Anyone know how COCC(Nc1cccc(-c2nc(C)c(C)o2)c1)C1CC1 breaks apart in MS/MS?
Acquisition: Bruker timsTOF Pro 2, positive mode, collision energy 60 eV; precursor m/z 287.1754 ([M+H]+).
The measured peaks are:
{peak 65.0387 291 | peak 67.0542 412 | peak 77.0383 206 | peak 92.0495 999 | peak 104.0493 319 | peak 115.0550 173 | peak 116.0499 272 | peak 118.0296 256 | peak 118.0655 213 | peak 119.0607 421 | peak 120.0451 256 | peak 130.0653 286 | peak 143.0603 163 | peak 145.0765 397 | peak 161.0836 455}
CCS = 173.2
